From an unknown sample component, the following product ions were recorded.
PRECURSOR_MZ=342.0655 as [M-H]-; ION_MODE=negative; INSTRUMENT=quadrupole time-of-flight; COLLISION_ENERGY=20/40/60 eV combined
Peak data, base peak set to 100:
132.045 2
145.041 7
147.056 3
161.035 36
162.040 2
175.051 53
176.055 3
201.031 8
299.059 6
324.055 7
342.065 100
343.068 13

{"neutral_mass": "343.0724", "precursor_ion": "C17H13ClN3O3-", "fragments": "324.055 C17H11ClN3O2-, 201.031 C10H5N2O3-, 175.051 C9H7N2O2-, 161.035 C8H5N2O2-, 145.041 C8H5N2O-", "neutral_losses": "H2O (water) to 324.055", "formula": "C17H14ClN3O3", "rdbe": "12", "groups": "amide; benzene ring; pyrimidine; aryl chloride", "smiles": "O=C(Cn1c(=O)[nH]c(=O)c2ccccc21)NCc1ccccc1Cl", "name": "N-[(2-chlorophenyl)methyl]-2-(2,4-dioxo-1,2,3,4-tetrahydroquinazolin-1-yl)acetamide"}
